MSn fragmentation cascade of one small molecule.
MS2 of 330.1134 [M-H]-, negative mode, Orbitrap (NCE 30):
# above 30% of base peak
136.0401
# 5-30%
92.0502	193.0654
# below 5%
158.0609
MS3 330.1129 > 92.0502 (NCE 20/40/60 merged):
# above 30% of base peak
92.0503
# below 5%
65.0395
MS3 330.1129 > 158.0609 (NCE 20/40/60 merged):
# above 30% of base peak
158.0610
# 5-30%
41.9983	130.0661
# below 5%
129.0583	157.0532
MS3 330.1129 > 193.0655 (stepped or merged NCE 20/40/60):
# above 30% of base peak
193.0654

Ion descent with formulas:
C21H16NO3- -(C15H10O3)-> C6H6N-
C21H16NO3- -(C11H8O2)-> C10H8NO-
C21H16NO3- -(C7H7NO2)-> C14H9O-
Determine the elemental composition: C21H17NO3
What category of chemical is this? Benzoic acids and derivatives
Candidate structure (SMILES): CC(=CC(=O)Nc1ccccc1C(=O)O)c1ccc2ccccc2c1
